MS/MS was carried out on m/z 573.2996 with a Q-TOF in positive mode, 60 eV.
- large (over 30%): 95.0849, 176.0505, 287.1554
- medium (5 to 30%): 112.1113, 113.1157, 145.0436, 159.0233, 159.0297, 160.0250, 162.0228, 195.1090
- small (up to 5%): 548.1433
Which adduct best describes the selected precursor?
[2M+H]+
Give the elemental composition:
C12H22N4O2S
Formula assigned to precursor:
C24H45N8O4S2+
Give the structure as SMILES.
Cc1nc(S(=O)(=O)NC2CCCCC2CN)cn1C
